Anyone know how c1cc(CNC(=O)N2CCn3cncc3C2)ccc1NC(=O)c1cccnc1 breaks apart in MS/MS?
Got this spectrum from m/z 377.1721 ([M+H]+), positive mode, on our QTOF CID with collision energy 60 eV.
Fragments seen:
above 30% of base peak: 78.034, 81.046, 106.029, 124.087. 5-30%: 95.061, 107.050, 150.067. below 5%: 97.077.
